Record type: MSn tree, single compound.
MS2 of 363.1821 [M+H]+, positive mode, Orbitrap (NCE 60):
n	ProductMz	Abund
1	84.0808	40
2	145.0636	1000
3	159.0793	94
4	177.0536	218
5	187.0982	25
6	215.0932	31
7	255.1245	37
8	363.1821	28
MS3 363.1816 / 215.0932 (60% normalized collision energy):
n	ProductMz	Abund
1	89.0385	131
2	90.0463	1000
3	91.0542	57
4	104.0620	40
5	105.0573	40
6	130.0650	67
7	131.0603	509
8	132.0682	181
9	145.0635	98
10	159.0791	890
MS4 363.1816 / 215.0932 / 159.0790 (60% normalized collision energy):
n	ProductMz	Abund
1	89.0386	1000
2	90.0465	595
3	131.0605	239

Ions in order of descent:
C21H23N4O2+, minus C10H12O gives C11H11N4O+
Molecular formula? C21H22N4O2. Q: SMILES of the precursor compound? O=C(c1ccc(-n2cnnc2)cc1)N1CCC(C(O)c2ccccc2)CC1.
